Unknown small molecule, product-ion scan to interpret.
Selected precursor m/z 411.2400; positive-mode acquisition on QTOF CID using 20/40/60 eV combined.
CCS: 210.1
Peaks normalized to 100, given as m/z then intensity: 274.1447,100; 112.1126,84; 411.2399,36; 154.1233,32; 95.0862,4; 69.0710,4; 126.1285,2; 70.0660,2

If [M+H]+ is correct, the neutral compound is 411.2400 - 1.0073 = 410.2327 Da.
Taking C23H30N4O3 from the 68 candidates at 10 ppm (+2.3 ppm error, RDBE 11).
Explained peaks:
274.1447 C16H20NO3+, loss of C7H11N3
154.1233 C9H16NO+, loss of C14H15N3O2
112.1126 C7H14N+, loss of C16H17N3O3
95.0862 C7H11+, loss of C16H20N4O3
69.0710 C5H9+, loss of C18H22N4O3
Record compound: 1-(2,6-dimethylpiperidin-1-yl)-2-{4-[3-(1H-pyrazol-1-yl)pyrrolidine-1-carbonyl]phenoxy}ethan-1-one [C23H30N4O3] CC1CCCC(C)N1C(=O)COc1ccc(C(=O)N2CCC(n3cccn3)C2)cc1
